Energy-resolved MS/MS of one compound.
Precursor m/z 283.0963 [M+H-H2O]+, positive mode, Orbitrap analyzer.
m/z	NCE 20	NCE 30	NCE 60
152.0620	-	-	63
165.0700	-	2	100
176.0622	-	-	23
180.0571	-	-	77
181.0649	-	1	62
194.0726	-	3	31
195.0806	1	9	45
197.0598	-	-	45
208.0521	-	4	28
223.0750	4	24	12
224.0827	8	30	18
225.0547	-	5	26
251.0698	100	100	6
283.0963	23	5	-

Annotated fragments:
251.0698 C16H11O3+, 225.0547 C14H9O3+, 224.0827 C15H12O2+, 223.0750 C15H11O2+, 208.0521 C14H8O2+, 195.0806 C14H11O+, 194.0726 C14H10O+, 176.0622 C14H8+
Formula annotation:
C17H16O5
Elucidated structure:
COc1cccc(C(O)C2OC(=O)c3ccccc32)c1OC
So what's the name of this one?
3-[(2,3-dimethoxyphenyl)(hydroxy)methyl]-2-benzofuran-1(3H)-one
